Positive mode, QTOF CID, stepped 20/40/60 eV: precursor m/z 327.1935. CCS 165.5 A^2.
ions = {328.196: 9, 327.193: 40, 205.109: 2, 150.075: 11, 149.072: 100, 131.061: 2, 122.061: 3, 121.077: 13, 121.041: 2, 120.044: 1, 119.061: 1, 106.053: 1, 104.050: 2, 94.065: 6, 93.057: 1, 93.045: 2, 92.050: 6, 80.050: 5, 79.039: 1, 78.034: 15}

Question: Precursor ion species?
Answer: [M+H]+
Question: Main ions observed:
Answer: 149.072 C8H9N2O+, 121.077 C7H9N2+, 78.034 C5H4N+
Question: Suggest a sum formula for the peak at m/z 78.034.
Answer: C5H4N+
Question: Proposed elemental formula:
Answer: C17H22N6O
Question: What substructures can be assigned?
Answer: amide; aniline nitrogen; pyridine
Question: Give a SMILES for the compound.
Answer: CN(C)c1ncccc1C(=O)N1CCCN(c2cccnn2)CC1
Question: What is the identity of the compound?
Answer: N,N-dimethyl-3-[4-(pyridazin-3-yl)-1,4-diazepane-1-carbonyl]pyridin-2-amine
